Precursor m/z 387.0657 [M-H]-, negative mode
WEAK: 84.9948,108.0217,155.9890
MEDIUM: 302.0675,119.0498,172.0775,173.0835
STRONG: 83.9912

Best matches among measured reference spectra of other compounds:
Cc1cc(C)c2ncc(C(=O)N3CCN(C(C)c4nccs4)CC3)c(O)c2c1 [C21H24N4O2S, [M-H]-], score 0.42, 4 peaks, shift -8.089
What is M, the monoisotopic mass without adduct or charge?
388.0727
What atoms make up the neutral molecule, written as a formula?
C16H18F2N2O3S2
What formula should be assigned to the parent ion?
C16H17F2N2O3S2-
Neutral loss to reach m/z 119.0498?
C8H10F2N2O2S2
Please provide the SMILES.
O=S(=O)(NC1(c2nccs2)CCCC1)c1ccc(OCC(F)F)cc1
Which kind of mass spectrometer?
Bruker timsTOF Pro 2
Energy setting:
40 eV
CCS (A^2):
188.2
